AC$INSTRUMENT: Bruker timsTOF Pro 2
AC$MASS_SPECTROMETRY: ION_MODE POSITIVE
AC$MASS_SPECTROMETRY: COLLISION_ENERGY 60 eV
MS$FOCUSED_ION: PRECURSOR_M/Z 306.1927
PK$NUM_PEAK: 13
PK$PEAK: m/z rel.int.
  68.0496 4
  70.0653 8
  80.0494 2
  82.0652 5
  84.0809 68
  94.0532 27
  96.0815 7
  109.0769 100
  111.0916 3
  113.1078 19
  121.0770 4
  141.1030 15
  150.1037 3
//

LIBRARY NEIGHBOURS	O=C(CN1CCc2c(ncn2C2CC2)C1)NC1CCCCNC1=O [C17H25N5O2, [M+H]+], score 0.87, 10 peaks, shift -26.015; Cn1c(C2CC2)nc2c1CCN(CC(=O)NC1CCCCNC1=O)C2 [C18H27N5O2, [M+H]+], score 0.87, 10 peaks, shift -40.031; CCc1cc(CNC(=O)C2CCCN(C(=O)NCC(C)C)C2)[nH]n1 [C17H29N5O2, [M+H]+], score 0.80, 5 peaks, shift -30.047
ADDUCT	[M+H]+
FORMULA	C15H23N5O2
RDBE	7
SMILES	Cn1cnc2c1CCN(CC(=O)NC1CCCCNC1=O)C2
